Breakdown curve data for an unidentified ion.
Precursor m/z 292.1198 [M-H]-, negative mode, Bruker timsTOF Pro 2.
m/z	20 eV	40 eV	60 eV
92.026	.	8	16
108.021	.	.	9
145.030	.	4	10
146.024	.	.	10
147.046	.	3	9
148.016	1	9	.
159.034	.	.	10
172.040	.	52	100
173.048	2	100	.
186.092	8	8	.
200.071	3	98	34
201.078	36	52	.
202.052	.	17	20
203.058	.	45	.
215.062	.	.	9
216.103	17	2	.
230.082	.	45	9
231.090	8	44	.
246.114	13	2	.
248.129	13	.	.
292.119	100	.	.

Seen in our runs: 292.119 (C15H18NO5-) tops the low-energy scan, 172.040 (C10H6NO2-) tops the high-energy scan.
Peak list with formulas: 248.129 C14H18NO3-, 246.114 C14H16NO3-, 231.090 C13H13NO3-, 230.082 C13H12NO3-, 216.103 C13H14NO2-, 203.058 C11H9NO3-, 202.052 C11H8NO3-, 200.071 C12H10NO2-. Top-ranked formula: C15H19NO5. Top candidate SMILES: COc1ccc(C(=O)N2CCCCC2C(=O)O)c(OC)c1.
